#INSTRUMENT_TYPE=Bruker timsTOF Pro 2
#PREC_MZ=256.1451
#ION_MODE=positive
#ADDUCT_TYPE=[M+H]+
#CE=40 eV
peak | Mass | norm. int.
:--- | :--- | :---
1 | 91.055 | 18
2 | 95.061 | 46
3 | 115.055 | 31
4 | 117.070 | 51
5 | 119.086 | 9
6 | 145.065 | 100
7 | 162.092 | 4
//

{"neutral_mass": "255.1372", "fragments": "145.065 C10H9O+, 117.070 C9H9+, 95.061 C5H7N2+", "formula": "C15H17N3O", "rdbe": "9", "groups": "amide, benzene ring, imidazole", "smiles": "CC(NC(=O)c1ccc2c(c1)CCC2)c1ncc[nH]1"}
